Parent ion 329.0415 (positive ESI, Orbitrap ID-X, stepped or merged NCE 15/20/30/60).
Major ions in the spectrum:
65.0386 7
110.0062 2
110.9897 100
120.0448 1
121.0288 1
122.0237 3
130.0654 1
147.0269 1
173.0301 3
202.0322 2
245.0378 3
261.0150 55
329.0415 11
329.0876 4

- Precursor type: [M+H]+
- From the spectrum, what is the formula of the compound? C16H12N2O2S2
- Which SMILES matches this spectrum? c1csc(C(=O)N2N=C(c3cccs3)CC2c2ccco2)c1
